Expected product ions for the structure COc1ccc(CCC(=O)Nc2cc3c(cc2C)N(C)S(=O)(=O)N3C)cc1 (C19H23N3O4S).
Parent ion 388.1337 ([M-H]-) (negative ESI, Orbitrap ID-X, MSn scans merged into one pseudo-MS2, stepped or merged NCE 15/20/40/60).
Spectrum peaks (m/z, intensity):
324.1717 = 1000 [C19H22N3O2-] / 119.0502 = 854 [C8H7O-] / 308.1402 = 612 [C18H18N3O2-] / 162.1035 = 393 [C9H12N3-] / 145.0645 = 256 / 172.0515 = 174
146.0722 = 174 / 41.9983 = 78 [CNO-] / 147.0800 = 56 / 58.0297 = 55 [C2H4NO-] / 290.1297 = 47 [C18H16N3O-] / 160.0878 = 43 [C9H10N3-]
93.0346 = 39 [C6H5O-] / 169.0644 = 38 / 146.0373 = 31 [C9H6O2-] / 388.1338 = 29 [C19H22N3O4S-] / 265.1343 = 25 [C17H17N2O-] / 145.0295 = 21 [C9H5O2-]
161.0607 = 20 [C10H9O2-]
